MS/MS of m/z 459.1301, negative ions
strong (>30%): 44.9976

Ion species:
[M+HCOO]-
Formula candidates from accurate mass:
C18H27ClN4OS2 (+1.0 ppm), C22H22O8 (+1.0 ppm), C23H18N4O4 (-2.2 ppm), C16H23N4O7P (+3.5 ppm), C15H24F6O4S (+4.7 ppm); 98 CHNOPSFCl formulas within 5 ppm
MolecularFormula:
C22H22O8
Class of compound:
Podophyllotoxins
Where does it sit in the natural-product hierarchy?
Shikimates and Phenylpropanoids > Lignans
Which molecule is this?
(-)-epipodophyllotoxin
In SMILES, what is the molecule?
COc1cc(C2c3cc4c(cc3C(O)C3COC(=O)C23)OCO4)cc(OC)c1OC
Taxa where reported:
Sinopodophyllum hexandrum, Podophyllum peltatum, Dysosma pleiantha, Linum flavum and 35 more
Which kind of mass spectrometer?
Orbitrap ID-X
Collision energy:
60% (normalized)
